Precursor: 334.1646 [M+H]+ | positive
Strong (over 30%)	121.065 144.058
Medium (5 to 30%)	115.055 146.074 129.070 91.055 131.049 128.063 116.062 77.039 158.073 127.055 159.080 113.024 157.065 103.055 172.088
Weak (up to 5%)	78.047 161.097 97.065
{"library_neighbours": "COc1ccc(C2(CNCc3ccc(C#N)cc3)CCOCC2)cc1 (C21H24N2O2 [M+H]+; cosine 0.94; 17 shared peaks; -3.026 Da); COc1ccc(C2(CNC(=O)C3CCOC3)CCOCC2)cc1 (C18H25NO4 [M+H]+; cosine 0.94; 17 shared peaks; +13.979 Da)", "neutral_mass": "333.1576", "formula": "C18H23NO5", "precursor_ion": "C18H24NO5+", "groups": "carboxylic acid; amide; methoxy; benzene ring", "smiles": "COc1ccc(C2(CNC(=O)C3CC3C(=O)O)CCOCC2)cc1", "instrument": "Bruker timsTOF Pro 2", "collision_energy": "60 eV", "ccs": "180.7"}
